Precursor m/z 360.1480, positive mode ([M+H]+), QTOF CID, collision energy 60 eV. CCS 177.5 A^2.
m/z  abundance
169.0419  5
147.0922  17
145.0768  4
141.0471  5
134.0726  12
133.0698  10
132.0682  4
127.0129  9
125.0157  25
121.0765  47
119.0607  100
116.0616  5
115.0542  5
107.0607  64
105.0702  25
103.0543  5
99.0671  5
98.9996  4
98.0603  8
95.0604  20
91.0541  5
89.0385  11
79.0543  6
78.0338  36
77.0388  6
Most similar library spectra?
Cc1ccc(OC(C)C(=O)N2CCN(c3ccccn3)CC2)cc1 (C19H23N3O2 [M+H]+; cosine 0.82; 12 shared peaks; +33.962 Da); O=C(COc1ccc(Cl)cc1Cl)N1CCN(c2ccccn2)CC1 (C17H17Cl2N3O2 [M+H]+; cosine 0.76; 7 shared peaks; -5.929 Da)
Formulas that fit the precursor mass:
C16H23ClFN3O3 (-1.3 ppm), C19H22ClN3O2 (+1.9 ppm), C17H18F5N3 (-3.8 ppm), C14H24F3NO4S (+8.1 ppm); 69 CHNOPSFCl formulas within 10 ppm
Best-fit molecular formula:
C19H22ClN3O2
Which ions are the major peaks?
121.0765 C7H9N2+, 119.0607 C7H7N2+, 107.0607 C6H7N2+, 105.0702 C8H9+, 78.0338 C5H4N+
Candidate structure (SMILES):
Cc1ccc(Cl)c(OC(C)C(=O)N2CCN(c3ccccn3)CC2)c1
